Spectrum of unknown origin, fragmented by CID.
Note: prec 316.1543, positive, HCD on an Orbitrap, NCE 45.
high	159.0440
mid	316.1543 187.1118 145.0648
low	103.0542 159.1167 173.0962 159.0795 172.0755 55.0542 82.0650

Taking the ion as [M+H]+, the neutral mass is 316.1543 - 1.0073 = 315.1470 Da.
Neutral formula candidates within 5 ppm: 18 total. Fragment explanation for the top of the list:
C18H21NO4 -0.1 ppm, 99%
C9H23FN5O4P -0.5 ppm, 98%
C8H19F2N7O4 +1.2 ppm, 96%
Equal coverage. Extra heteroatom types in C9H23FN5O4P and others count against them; C18H21NO4 stands (-0.1 ppm, RDBE 9).
Given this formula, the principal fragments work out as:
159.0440 C10H7O2+, loss of C8H15NO2
103.0542 C8H7+, loss of C10H15NO4
Fragment-to-structure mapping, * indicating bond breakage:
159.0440 *C(=O)c1cc2c(C)cccc2o1
What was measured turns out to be Cc1cccc2oc(C(=O)N3CC(C)(C)OC4COCC43)cc12, i.e. C18H21NO4.
